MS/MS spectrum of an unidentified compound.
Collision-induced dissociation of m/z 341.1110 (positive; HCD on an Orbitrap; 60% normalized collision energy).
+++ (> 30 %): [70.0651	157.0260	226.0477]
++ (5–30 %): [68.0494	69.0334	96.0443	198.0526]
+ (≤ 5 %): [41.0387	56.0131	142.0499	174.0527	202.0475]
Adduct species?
[M+H]+
What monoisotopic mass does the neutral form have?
340.1035
Determine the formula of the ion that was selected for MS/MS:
C16H16F3N2O3+
Assigned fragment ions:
226.0477 C11H7F3NO+, 198.0526 C10H7F3N+, 70.0651 C4H8N+, 69.0334 C4H5O+, 68.0494 C4H6N+
Which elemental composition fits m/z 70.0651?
C4H8N+
MolecularFormula:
C16H15F3N2O3
Structure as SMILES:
Cn1c(C(=O)N2CCC(C(=O)O)C2)cc2cc(C(F)(F)F)ccc21
